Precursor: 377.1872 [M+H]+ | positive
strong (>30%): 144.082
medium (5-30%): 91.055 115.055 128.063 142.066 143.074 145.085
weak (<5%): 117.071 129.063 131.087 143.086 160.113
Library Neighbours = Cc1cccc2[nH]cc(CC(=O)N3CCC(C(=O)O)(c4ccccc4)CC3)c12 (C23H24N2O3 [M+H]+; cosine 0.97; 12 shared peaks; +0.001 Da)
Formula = C23H24N2O3
Fragments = 144.082 C10H10N+; 143.074 C10H9N+; 142.066 C10H8N+; 128.063 C10H8+; 115.055 C9H7+
Rdbe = 13
Smiles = C1CN(C(=O)Cc2c[nH]c3cc(C)ccc23)CCC1(C(=O)O)c1ccccc1
Name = 1-[2-(6-methyl-1H-indol-3-yl)acetyl]-4-phenylpiperidine-4-carboxylic acid
Instrument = Bruker timsTOF Pro 2
Collision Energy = 60 eV
